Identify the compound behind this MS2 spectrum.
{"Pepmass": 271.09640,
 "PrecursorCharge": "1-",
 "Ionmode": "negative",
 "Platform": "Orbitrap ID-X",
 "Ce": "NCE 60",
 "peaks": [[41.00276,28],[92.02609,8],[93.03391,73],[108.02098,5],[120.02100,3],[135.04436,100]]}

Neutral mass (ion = [M-H]-): 271.09640 + 1.0073 = 272.1037 Da.
How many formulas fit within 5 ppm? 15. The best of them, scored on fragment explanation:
C10H17N4O3P -0.6 ppm, 100%
C11H17ClN4O2 -1.2 ppm, 100%
C9H13FN6O3 +1.3 ppm, 100%
C16H16O4 -4.3 ppm, 100%
C14H15F3O2 +4.6 ppm, 100%
Fragment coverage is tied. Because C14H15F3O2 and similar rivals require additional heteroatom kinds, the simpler C16H16O4 is chosen (-4.3 ppm; RDBE 9).
So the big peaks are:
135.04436 C8H7O2-, loss of C8H8O2
108.02098 C6H4O2-, loss of C10H11O2
93.03391 C6H5O-, loss of C10H10O3
92.02609 C6H4O-, loss of C10H11O3
41.00276 C2HO-, loss of C14H14O3
Substructure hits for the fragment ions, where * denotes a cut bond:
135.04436 *CC(=O)c1ccc(O)cc1
108.02098 *Oc1cc(O)ccc1*
93.03391 *c1ccc(O)cc1
92.02609 *c1ccc(O)cc1
Which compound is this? Loureirin C, C16H16O4, SMILES COc1cc(O)ccc1CCC(=O)c1ccc(O)cc1.
State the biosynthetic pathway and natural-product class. Shikimates and Phenylpropanoids; Flavonoids
